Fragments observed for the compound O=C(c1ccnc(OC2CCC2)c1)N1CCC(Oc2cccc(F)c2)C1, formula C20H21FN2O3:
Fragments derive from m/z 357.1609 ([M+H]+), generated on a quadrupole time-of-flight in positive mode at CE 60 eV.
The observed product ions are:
strong (>30%): 151.0510 94.0295 122.0245 95.0367 [C5H5NO+]
medium (5-30%): 66.0341 [C4H4N+] 163.0504 [C8H7N2O2+] 191.0819 [C10H11N2O2+] 133.0415 113.0404 [C6H6FO+] 67.0184 [C4H3O+] 124.0389 [C6H6NO2+] 70.0654 [C4H8N+] 121.0404 68.0499 [C4H6N+]
weak (<5%): 123.0558 [C6H7N2O+] 145.0403
CCS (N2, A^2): 185.2
